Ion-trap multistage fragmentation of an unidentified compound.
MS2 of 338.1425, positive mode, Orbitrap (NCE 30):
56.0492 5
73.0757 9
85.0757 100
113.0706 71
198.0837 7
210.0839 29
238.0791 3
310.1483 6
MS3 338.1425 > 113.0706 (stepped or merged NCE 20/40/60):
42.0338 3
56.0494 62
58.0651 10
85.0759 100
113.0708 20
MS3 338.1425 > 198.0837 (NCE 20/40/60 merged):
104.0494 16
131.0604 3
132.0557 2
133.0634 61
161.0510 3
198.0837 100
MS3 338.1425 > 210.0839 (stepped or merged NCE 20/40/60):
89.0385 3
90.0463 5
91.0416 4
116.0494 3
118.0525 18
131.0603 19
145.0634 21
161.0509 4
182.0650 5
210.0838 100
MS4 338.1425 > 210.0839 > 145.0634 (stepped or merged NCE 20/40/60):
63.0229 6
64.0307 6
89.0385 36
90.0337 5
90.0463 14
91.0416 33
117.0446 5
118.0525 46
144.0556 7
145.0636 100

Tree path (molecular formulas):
C15H18F2N5O2+ -(C10H9F2N3O)-> C5H9N2O+
C15H18F2N5O2+ -(C6H8N2O2)-> C9H10F2N3+
C15H18F2N5O2+ -(C5H8N2O2)-> C10H10F2N3+ -(C2H3F2)-> C8H7N3+
{"adduct": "[M+H]+", "formula": "C15H17F2N5O2", "smiles": "O=C1CN(CC(=O)Nc2nn(CC(F)F)c3ccccc23)CCN1"}
